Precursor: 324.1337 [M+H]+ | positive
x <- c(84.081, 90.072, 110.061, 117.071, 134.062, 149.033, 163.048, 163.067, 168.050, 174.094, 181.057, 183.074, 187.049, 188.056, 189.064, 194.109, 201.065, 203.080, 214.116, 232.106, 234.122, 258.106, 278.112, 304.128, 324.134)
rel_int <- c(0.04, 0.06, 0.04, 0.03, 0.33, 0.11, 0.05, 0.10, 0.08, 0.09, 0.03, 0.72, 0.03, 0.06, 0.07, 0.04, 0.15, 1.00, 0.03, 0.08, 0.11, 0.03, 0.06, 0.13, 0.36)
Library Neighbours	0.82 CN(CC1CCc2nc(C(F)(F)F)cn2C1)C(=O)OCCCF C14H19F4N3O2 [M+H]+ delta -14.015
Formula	C13H17F4N3O2
Smiles	c1(C(F)(F)F)cn2c(n1)CCC(CN(C)C(=O)OCCF)C2
Instrument	Bruker timsTOF Pro 2
Collision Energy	40 eV
Ccs	162.0
